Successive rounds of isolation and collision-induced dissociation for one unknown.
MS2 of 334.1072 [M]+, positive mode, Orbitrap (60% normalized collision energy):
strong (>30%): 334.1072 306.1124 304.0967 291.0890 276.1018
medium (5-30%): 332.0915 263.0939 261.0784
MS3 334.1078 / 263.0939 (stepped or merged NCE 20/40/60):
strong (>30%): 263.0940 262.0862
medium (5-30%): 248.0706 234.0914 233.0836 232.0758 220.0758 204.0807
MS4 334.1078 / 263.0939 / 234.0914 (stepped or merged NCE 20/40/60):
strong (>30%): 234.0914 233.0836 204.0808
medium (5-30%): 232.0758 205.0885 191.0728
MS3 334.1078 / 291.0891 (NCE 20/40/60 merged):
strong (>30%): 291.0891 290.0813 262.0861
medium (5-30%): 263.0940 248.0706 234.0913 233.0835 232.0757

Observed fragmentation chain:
C20H16NO4+, minus C3H3O2 gives C17H13NO2+, minus CHO gives C16H12NO+
C20H16NO4+, minus C2H3O gives C18H13NO3+
formula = C20H16NO4+
np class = Alkaloids > Tyrosine alkaloids > Protoberberine alkaloids
smiles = Cc1c2[n+](cc3c4c(ccc13)OCO4)CCc1cc3c(cc1-2)OCO3
name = Corysamine
reported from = Stylophorum lasiocarpum, Stylophorum diphyllum and others
